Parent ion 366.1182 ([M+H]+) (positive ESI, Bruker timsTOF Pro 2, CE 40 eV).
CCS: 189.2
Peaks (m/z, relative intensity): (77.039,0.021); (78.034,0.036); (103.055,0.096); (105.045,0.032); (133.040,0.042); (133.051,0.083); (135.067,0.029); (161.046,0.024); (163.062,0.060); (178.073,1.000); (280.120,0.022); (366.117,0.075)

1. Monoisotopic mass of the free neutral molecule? 365.1100
2. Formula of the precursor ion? C16H15F3N5O2+
3. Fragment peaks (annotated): 163.062 C7H7N4O+; 133.051 C6H5N4+
4. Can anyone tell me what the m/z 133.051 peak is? C6H5N4+
5. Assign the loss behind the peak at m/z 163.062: C9H8F3NO
6. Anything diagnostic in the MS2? 77.039 = phenyl
7. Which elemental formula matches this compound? C16H14F3N5O2
8. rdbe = 11
9. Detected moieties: amide; benzene ring; pyridine; trifluoromethyl
10. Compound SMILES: n1(C)nnc2cc(C(=O)NC(C)c3ccc(OC(F)(F)F)cc3)cnc21
11. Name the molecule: 3-methyl-N-{1-[4-(trifluoromethoxy)phenyl]ethyl}-3H-[1,2,3]triazolo[4,5-b]pyridine-6-carboxamide
